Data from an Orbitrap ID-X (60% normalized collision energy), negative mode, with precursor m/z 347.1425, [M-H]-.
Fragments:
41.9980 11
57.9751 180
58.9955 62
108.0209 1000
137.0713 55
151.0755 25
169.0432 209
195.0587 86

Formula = C18H24N2O3S
Smiles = [nH]1c(SCCOc2ccc(OC(C)C)cc2)nc(=O)c(CC)c1C
